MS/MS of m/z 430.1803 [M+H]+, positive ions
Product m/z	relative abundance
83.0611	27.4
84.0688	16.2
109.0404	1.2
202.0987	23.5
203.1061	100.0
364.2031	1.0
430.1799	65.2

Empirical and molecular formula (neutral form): C22H27N3O4S
What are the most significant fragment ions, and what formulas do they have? 202.0987 C11H12N3O+; 84.0688 C4H8N2+; 83.0611 C4H7N2+
Structure, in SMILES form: c1(C(C)C)cc(S(=O)(=O)Nc2c(C)n(C)n(-c3ccccc3)c2=O)c(C)cc1OC
Which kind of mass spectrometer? Bruker timsTOF Pro 2
CE: stepped 20/40/60 eV
Collision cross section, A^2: 201.6
